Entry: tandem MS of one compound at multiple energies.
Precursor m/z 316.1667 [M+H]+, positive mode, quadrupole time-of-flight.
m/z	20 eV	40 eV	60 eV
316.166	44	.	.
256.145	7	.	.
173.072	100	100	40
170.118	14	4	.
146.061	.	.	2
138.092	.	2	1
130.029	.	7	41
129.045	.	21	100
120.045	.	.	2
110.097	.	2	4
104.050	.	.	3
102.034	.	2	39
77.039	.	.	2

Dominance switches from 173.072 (C10H9N2O+) to 129.045 (C8H5N2+) across the collision energy range.
Q: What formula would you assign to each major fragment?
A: 173.072 C10H9N2O+, 170.118 C9H16NO2+, 130.029 C8H4NO+, 129.045 C8H5N2+
Q: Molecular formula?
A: C17H21N3O3
Q: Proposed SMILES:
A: COC(=O)C1CCCCN1CCn1cnc2ccccc2c1=O
